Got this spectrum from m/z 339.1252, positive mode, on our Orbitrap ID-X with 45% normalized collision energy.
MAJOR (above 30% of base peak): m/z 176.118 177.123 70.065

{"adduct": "[M+Na]+", "formula": "C16H20N4OS", "groups": "lactam; tertiary amine; aniline nitrogen; benzene ring; thiazole", "name": "1-methyl-3-[methyl({[2-(phenylamino)-1,3-thiazol-4-yl]methyl})amino]pyrrolidin-2-one", "smiles": "CN1CCC(N(C)Cc2csc(Nc3ccccc3)n2)C1=O"}
